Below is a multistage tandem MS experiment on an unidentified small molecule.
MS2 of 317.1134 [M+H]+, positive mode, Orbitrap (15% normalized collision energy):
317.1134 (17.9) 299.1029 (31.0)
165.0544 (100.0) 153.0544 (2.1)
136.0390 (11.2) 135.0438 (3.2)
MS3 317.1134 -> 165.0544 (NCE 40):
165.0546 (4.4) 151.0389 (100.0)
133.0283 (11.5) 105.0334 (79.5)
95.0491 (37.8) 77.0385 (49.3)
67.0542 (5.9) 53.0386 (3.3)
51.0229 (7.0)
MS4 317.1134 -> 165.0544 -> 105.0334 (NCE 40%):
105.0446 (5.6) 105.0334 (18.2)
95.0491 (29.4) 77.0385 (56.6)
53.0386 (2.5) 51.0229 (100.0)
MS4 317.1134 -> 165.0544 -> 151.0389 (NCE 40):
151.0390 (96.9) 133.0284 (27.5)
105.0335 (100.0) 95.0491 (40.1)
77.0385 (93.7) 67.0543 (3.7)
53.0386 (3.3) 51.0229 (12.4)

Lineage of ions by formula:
C16H17N2O5+ -(C7H8N2O2)-> C9H9O3+ -(C2H4O2)-> C7H5O+
C16H17N2O5+ -(C7H8N2O2)-> C9H9O3+ -(CH2)-> C8H7O3+
1. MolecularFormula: C16H16N2O5
2. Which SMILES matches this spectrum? COc1ccc(C(=O)NCc2ccc(OC)c(C(=O)O)c2)cn1
